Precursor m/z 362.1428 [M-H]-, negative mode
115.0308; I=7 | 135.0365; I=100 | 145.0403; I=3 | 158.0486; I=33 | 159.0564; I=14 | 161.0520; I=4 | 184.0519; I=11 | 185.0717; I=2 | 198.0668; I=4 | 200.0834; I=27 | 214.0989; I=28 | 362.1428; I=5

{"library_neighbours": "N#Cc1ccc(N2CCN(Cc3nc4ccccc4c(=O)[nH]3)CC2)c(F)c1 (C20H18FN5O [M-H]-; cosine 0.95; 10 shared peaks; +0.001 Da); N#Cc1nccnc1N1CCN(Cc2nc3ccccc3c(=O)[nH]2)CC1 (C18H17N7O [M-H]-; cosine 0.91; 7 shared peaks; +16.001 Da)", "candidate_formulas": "C11H21N7O7 (-0.5 ppm), C20H18FN5O (+1.5 ppm), C12H28ClFN3O4P (+3.0 ppm), C13H27F2NO6S (-7.3 ppm); 70 CHNOPSFCl formulas within 10 ppm", "formula": "C20H18FN5O", "fragments": "214.0989 C12H12N3O-; 200.0834 C11H10N3O-; 135.0365 C7H4FN2-", "groups": "tertiary amine, aniline nitrogen, nitrile, benzene ring, piperazine, pyrimidine, aryl fluoride", "smiles": "N#Cc1c(F)cccc1N1CCN(Cc2nc3ccccc3c(=O)[nH]2)CC1", "instrument": "Bruker timsTOF Pro 2", "collision_energy": "40 eV", "ccs": "185.3"}
